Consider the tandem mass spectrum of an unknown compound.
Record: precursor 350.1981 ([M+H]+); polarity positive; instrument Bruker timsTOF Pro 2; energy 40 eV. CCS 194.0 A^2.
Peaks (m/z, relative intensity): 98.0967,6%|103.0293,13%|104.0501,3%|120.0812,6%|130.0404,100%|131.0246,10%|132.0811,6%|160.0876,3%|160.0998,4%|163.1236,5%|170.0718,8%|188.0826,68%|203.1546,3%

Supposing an [M+H]+ ion, M works out to 350.1981 - 1.0073 = 349.1908 Da.
Searched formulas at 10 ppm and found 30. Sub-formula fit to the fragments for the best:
C20H23N5O +1.6 ppm, 100%
C17H24FN5O2 -1.7 ppm, 100%
C18H28N3O2P -3.1 ppm, 100%
C17H27N5OS -8.0 ppm, 100%
Coverage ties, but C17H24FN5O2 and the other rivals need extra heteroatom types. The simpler C20H23N5O is right (+1.6 ppm; RDBE 12).
Fragment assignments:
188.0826 C10H10N3O+, loss of C10H14N2
170.0718 C10H8N3+, loss of C10H16N2O
131.0246 C7H3N2O+, loss of C13H21N3
130.0404 C7H4N3+, loss of C13H20N2O
103.0293 C6H3N2+, loss of C14H21N3O
We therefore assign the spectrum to CC(CN1CCN(c2ccccc2)CC1)NC(=O)c1ccc(C#N)cn1, a compound of formula C20H23N5O.
The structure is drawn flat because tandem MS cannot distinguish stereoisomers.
